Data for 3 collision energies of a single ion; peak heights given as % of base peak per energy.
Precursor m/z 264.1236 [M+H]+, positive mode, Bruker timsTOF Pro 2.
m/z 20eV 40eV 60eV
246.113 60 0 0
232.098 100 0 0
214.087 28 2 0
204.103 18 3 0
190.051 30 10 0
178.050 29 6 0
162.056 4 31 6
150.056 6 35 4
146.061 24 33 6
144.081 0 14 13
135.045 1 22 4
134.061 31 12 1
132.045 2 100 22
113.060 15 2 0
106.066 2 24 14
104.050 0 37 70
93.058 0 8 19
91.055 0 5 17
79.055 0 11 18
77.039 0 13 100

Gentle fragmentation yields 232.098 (C13H14NO3+) as the main ion, while stronger fragmentation makes 77.039 (C6H5+) the main ion.
Candidate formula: C14H17NO4. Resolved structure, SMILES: COC1CC(C(=O)Nc2ccc(C)c(C(=O)O)c2)C1.
